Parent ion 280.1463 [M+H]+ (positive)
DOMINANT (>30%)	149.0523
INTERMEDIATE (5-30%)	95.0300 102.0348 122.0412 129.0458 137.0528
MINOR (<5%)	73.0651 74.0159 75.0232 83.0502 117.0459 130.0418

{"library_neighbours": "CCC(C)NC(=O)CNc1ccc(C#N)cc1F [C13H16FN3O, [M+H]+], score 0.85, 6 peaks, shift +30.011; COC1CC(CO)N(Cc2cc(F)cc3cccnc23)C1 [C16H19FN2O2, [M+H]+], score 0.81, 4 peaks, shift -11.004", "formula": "C14H18FN3O2", "smiles": "COC(C)(C)CC(=O)NCc1nc2c(F)cccc2[nH]1", "instrument": "Bruker timsTOF Pro 2", "collision_energy": "60 eV", "ccs": "164.6"}
